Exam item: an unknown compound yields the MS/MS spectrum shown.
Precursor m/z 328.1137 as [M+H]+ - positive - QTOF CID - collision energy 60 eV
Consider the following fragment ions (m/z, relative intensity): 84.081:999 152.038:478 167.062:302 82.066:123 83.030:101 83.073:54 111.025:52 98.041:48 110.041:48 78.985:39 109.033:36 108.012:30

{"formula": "C14H18FN3O3S", "smiles": "c1ccc(F)c2nc(N(C)C3CCN(S(C)(=O)=O)CC3)oc12", "name": "4-fluoro-N-(1-methanesulfonylpiperidin-4-yl)-N-methyl-1,3-benzoxazol-2-amine"}
